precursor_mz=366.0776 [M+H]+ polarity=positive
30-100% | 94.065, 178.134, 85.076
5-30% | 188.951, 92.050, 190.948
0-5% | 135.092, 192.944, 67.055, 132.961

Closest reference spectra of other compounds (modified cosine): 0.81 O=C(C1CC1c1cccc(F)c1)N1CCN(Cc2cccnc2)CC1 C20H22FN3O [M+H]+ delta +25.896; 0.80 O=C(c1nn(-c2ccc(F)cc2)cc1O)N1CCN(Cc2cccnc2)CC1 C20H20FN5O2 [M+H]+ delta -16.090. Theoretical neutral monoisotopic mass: 365.0698. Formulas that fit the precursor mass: C16H8F5N5 (+0.9 ppm), C17H17Cl2N3O2 (+1.5 ppm), C18H12ClN5O2 (+6.5 ppm); 128 CHNOPSFCl formulas within 10 ppm. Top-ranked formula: C17H17Cl2N3O2. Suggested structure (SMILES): O=C(c1c(O)cc(Cl)cc1Cl)N1CCN(Cc2cccnc2)CC1. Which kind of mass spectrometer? Bruker timsTOF Pro 2. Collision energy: 40 eV. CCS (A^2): 179.9.
